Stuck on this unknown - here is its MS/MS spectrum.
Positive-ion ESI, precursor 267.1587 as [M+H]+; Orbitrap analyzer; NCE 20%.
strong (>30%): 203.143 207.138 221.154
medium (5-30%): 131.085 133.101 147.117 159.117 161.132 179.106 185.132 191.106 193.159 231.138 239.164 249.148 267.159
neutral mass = 266.1518
precursor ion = C15H23O4+
fragments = 239.164 C14H23O3+, 221.154 C14H21O2+, 207.138 C13H19O2+, 203.143 C14H19O+, 193.159 C13H21O+
neutral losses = CO (carbon monoxide) to 239.164, CH2O2 (formic acid (or H2O + CO)) to 221.154
formula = C15H22O4
rdbe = 5
class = Organoheterocyclic compounds > Dioxolopyrans
np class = Terpenoids; Sesquiterpenoids
groups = lactone
smiles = CC1CCC2C(C)C(=O)OC3OC4(C)CCC1C32O4
name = Deoxyartemisinin
